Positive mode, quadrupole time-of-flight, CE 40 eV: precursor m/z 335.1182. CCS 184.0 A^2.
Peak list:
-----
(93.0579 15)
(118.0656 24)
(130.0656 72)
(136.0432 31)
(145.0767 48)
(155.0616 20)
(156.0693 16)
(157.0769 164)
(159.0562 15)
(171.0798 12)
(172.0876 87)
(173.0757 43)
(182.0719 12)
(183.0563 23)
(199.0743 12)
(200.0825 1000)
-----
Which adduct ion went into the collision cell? [M+H]+
What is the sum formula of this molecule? C15H18N4O3S
Substructure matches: urea; benzene ring; pyrazole
Output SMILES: Cc1c(NC(=O)N2CCS(=O)(=O)CC2)cnn1-c1ccccc1
